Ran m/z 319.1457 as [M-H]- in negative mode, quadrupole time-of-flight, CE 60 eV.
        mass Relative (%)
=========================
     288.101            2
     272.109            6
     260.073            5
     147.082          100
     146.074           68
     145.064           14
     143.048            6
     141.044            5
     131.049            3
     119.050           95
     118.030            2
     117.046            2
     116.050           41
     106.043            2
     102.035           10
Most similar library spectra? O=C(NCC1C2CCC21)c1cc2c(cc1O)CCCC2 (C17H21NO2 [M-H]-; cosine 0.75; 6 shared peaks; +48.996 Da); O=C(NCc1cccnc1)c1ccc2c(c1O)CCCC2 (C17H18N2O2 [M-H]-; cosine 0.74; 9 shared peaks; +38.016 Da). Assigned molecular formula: C20H20N2O2. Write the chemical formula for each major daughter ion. 272.109 C19H14NO-, 147.082 C10H11O-, 146.074 C10H10O-, 145.064 C10H9O-, 141.044 C9H5N2-, 119.050 C8H7O-, 116.050 C8H6N-, 102.035 C7H4N-. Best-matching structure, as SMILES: CN(Cc1ccc(C#N)cc1)C(=O)c1cc2c(cc1O)CCCC2.
